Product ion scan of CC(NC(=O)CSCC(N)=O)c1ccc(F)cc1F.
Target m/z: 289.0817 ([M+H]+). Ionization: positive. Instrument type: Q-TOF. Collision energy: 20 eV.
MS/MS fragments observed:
[141.051,100] C8H7F2+ | [132.013,44] C4H6NO2S+ | [149.038,20] | [104.017,20] C3H6NOS+ | [289.084,2] C12H15F2N2O2S+
